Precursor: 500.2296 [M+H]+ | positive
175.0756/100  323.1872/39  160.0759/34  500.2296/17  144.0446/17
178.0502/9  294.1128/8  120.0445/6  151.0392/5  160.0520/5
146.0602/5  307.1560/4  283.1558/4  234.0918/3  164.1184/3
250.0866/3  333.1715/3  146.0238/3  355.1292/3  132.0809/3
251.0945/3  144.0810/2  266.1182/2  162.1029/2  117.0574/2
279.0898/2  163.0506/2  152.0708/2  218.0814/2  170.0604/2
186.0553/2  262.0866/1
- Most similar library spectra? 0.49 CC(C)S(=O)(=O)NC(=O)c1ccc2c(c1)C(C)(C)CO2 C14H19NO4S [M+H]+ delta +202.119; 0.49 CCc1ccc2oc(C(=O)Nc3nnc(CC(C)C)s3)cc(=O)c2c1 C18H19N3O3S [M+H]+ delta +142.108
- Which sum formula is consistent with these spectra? C28H29N5O4
- Main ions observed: 323.1872 C19H23N4O+, 178.0502 C9H8NO3+, 175.0756 C11H11O2+, 160.0759 C10H10NO+, 144.0446 C9H6NO+
- Likely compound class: Piperazines
- Resolved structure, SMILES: c1ccc(N2C(=O)NC3CC2(C)Oc2c(OC)cccc23)cc1C(=O)N1CCN(c2ccccn2)CC1
- Which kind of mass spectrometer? Orbitrap ID-X
- Energy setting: merged NCE 20/30/60
